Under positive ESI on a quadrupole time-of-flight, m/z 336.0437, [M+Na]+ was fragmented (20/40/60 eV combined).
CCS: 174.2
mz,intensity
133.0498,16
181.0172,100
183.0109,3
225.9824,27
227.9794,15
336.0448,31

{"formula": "C14H16ClNO3S", "smiles": "COc1ccc(CS(=O)Cc2nc(C)c(C)o2)c(Cl)c1"}
